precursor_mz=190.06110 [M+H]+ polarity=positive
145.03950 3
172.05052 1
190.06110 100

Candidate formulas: C9H7N3O2 (0.0 ppm), C6H11ClF3N (+3.2 ppm), C4H10F3N3S (-4.9 ppm). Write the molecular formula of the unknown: C9H7N3O2. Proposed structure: O=C(O)c1cnn(-c2ccncc2)c1. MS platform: Orbitrap ID-X. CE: 20% (normalized).
